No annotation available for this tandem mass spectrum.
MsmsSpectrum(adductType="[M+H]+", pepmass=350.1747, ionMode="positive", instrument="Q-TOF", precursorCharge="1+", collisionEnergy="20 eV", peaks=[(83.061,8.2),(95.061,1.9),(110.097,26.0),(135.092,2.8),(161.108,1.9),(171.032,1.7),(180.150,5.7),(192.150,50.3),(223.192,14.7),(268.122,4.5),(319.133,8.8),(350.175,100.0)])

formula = C17H24ClN5O
groups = amide, tertiary amine, piperidine, imidazole, aryl chloride
smiles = CN(CC1CCCN(C)C1c1cncn1C)C(=O)c1cc(Cl)c[nH]1
